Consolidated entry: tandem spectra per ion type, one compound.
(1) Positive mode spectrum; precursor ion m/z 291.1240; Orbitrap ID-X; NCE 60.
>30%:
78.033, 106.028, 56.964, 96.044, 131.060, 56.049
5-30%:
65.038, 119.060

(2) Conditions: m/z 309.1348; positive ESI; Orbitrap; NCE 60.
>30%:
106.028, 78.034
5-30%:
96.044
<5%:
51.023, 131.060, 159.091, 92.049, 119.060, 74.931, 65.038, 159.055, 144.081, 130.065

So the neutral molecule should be 308.1273 from 291.1240 as [M+H-H2O]+; 308.1275 from 309.1348 as [M+H]+.
Which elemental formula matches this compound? C17H16N4O2. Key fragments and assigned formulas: from the [M+H-H2O]+ precursor, 106.028 C6H4NO+, 96.044 C5H6NO+, 78.033 C5H4N+. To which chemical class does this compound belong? Organoheterocyclic compounds > Azoles > Pyrazoles. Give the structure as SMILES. Cc1c(NC(=O)c2cccnc2)c(=O)n(-c2ccccc2)n1C. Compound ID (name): nifenazone.
